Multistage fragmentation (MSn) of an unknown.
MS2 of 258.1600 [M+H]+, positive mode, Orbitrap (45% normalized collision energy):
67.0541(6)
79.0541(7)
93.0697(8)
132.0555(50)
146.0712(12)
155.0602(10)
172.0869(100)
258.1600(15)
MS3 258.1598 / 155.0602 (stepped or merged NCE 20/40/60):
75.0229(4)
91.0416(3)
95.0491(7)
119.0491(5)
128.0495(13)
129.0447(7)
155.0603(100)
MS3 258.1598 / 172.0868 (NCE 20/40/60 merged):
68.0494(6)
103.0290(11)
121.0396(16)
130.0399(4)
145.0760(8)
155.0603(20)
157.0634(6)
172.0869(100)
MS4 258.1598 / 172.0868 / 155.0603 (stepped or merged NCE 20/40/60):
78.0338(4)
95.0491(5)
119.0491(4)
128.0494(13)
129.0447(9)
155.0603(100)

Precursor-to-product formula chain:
C15H20N3O+, minus C5H13NO gives C10H7N2+
C15H20N3O+, minus C5H10O gives C10H10N3+, minus H3N gives C10H7N2+
1. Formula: C15H19N3O
2. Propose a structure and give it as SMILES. N#Cc1cccnc1N1CCCC1C1CCCOC1
